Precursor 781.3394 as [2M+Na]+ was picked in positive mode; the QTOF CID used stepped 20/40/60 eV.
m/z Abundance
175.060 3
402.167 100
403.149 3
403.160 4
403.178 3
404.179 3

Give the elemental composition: C19H21N7O2
Identify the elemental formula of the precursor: C38H42N14NaO4+
SMILES: CCc1nc(-c2ccc(C(=O)N3CCc4c(cnn4C)C3C(N)=O)cc2)n[nH]1
Annotated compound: 5-[4-(5-ethyl-1H-1,2,4-triazol-3-yl)benzoyl]-1-methyl-1H,4H,5H,6H,7H-pyrazolo[4,3-c]pyridine-4-carboxamide
